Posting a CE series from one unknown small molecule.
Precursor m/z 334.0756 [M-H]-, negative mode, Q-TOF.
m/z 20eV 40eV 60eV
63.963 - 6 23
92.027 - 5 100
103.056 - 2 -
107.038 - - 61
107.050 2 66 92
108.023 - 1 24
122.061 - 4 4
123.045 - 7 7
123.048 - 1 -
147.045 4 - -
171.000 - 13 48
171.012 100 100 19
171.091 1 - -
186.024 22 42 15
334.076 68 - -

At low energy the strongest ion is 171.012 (C7H7O3S-), but at high energy 92.027 (C6H4O-) outgrows it.
Major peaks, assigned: 186.024 C7H8NO3S-, 171.012 C7H7O3S-, 171.000 C6H5NO3S-, 107.050 C7H7O-, 92.027 C6H4O-, 63.963 O2S-
What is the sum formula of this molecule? C16H17NO5S
Which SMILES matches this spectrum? COc1cccc(S(=O)(=O)NC(Cc2ccccc2)C(=O)O)c1
